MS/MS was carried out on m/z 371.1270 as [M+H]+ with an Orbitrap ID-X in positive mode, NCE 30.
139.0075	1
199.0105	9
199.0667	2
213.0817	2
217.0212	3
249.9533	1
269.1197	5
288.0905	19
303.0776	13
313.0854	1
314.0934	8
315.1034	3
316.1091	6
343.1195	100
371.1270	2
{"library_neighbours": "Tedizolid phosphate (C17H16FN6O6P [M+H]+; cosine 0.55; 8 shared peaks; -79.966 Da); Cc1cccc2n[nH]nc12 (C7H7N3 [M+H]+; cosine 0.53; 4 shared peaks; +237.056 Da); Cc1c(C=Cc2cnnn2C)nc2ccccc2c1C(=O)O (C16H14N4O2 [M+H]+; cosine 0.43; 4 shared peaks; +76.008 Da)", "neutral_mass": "370.1190", "candidate_formulas": "C17H15FN6O3 (+2.0 ppm), C13H20F2N2O8 (+2.6 ppm), C17H24ClN2O3P (-4.3 ppm), C22H17F3O2 (+4.5 ppm); 62 CHNOPSFCl formulas within 5 ppm", "formula": "C17H15FN6O3", "rdbe": "13", "groups": "alcohol; carbamate; benzene ring; pyridine; aryl fluoride", "smiles": "Cn1nnc(-c2ccc(-c3ccc(N4CC(CO)OC4=O)cc3F)cn2)n1", "name": "Tedizolid"}
